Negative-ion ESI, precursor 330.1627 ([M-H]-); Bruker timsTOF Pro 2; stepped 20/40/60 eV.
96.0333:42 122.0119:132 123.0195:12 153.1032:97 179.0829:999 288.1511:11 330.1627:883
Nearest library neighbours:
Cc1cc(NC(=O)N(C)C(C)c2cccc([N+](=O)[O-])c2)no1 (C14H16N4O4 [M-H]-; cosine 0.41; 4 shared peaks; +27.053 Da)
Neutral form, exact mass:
331.1696
Candidate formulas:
C19H26NO2P (-0.4 ppm), C18H22FN3O2 (+1.1 ppm), C8H23F2N9OS (-4.4 ppm); 35 CHNOPSFCl formulas within 10 ppm
Top-ranked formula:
C18H22FN3O2
Which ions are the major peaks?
179.0829 C9H11N2O2-, 153.1032 C8H13N2O-, 122.0119 C5H2N2O2-, 96.0333 C4H4N2O-
Structure, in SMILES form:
CC(C)Cn1[nH]c(CC(=O)N2CCc3ccc(F)cc3C2)cc1=O
Common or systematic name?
5-[2-(7-fluoro-1,2,3,4-tetrahydroisoquinolin-2-yl)-2-oxoethyl]-2-(2-methylpropyl)-2,3-dihydro-1H-pyrazol-3-one
